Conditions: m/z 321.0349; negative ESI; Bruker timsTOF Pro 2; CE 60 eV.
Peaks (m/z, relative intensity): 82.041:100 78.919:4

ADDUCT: [M-H]-
FORMULA: C13H15BrN4O
FRAGMENTS: 82.041 C3H4N3-; 78.919 Br-
RDBE: 8
GROUPS: amide; benzene ring; aryl bromide
SMILES: Cc1cc(Br)cc(C(=O)NCCn2cnnc2C)c1
NAME: 3-bromo-5-methyl-N-[2-(3-methyl-4H-1,2,4-triazol-4-yl)ethyl]benzamide
